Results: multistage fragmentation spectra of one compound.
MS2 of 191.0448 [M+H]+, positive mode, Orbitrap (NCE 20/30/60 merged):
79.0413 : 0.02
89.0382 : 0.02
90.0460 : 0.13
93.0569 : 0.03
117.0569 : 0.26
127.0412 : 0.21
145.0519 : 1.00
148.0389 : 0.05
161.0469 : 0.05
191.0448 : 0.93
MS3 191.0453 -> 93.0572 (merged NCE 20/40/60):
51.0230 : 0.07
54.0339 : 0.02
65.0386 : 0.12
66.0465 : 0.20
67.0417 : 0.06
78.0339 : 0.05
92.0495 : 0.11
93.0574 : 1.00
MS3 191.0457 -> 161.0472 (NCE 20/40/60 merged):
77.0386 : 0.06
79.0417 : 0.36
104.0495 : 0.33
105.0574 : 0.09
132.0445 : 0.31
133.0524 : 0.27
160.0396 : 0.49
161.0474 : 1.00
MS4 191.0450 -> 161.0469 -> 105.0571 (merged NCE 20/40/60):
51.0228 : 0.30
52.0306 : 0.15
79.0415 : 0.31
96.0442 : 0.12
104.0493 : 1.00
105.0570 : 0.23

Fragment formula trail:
C9H7N2O3+ -(NO)-> C9H7NO2+ -(C2O2)-> C7H7N+
{"formula": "C9H6N2O3", "smiles": "O=[N+]([O-])c1ccc(O)c2ncccc12", "name": "Nitroxoline"}
